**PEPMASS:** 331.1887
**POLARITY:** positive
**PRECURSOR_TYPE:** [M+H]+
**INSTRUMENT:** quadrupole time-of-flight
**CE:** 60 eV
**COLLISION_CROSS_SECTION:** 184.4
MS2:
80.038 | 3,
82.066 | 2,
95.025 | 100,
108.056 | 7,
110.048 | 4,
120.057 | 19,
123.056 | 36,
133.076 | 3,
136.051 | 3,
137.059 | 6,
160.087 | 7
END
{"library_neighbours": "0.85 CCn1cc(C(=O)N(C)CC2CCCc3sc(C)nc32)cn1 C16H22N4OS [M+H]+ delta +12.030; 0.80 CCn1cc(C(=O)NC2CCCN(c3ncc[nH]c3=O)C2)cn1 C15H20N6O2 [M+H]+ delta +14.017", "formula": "C16H22N6O2", "smiles": "CCn1cc(C(=O)NCC2CC(OC)CN2c2ccncn2)cn1", "name": "1-ethyl-N-{[(2R,4R)-4-methoxy-1-(pyrimidin-4-yl)pyrrolidin-2-yl]methyl}-1H-pyrazole-4-carboxamide"}
